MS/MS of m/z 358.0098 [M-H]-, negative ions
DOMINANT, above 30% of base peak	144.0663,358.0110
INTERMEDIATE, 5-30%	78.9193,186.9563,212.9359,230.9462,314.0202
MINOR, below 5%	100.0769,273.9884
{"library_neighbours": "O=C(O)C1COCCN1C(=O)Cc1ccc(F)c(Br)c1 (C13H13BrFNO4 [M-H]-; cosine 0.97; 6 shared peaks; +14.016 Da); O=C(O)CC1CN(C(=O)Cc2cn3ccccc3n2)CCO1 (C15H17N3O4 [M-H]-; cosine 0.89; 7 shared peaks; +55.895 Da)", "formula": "C14H15BrFNO4", "precursor_ion": "C14H14BrFNO4-", "diagnostic_ions": "78.9193 = bromide", "smiles": "O=C(O)CC1CN(C(=O)Cc2ccc(F)c(Br)c2)CCO1", "instrument": "Bruker timsTOF Pro 2", "collision_energy": "20/40/60 eV combined", "ccs": "172.5"}
